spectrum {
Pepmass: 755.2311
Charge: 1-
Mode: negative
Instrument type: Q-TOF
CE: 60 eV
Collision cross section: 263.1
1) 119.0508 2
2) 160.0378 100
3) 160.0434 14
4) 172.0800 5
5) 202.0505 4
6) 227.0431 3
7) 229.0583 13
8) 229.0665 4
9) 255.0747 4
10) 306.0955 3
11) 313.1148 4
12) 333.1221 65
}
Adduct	[2M-H]-
Neutral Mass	378.1191
Formula	C19H17F3N2O3
Fragments	333.1221 C18H16F3N2O-, 202.0505 C11H8NO3-, 160.0378 C7H5F3N-
Rdbe	11
Smiles	Cc1nc(C(F)(F)F)ccc1C(=O)N1C(C(=O)O)CCC1c1ccccc1
